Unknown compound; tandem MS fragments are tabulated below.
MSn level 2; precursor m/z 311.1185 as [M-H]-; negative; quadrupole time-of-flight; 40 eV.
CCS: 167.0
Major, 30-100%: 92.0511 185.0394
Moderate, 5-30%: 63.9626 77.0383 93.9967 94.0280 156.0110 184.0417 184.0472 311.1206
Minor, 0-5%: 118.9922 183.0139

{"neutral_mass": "312.1256", "precursor_ion": "C13H19N4O3S-", "fragments": "185.0394 C7H9N2O2S-; 92.0511 C6H6N-; 63.9626 O2S-", "formula": "C13H20N4O3S", "rdbe": "6", "smiles": "O=S(=O)(NC)c1ccccc1N1CCN(CC(N)=O)CC1"}
